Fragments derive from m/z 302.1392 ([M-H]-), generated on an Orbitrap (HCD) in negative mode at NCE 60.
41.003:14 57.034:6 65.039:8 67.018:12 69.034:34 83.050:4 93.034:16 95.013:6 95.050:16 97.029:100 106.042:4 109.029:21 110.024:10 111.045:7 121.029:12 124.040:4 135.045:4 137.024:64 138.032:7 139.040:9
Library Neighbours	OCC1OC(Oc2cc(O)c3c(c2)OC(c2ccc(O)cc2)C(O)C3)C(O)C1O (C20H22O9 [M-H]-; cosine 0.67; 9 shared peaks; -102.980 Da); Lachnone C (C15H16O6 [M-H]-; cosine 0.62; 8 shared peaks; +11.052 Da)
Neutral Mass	303.1471
Formula	C17H21NO4
Fragments	137.024 C7H5O3-; 109.029 C6H5O2-; 95.050 C6H7O-; 93.034 C6H5O-; 69.034 C4H5O-
Name	fenoterol
Smiles	c1(O)ccc(CC(C)NCC(O)c2cc(O)cc(O)c2)cc1
